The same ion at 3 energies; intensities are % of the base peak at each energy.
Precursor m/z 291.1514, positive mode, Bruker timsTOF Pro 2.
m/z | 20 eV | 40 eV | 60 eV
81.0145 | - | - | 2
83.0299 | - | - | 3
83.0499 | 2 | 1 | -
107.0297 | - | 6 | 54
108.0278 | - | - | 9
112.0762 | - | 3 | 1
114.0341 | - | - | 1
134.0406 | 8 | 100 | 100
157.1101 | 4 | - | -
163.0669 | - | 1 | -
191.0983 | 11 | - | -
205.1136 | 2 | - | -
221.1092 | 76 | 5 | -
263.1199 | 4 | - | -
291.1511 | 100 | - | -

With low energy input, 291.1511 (C16H20FN2O2+) is the prominent product ion; with high energy input, 134.0406 (C8H5FN+) is.
Precursor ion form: [M+H]+
Which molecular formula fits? C16H19FN2O2
Output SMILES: CC1CN(Cc2ccc(C#N)cc2F)CC2(CCOC2)O1
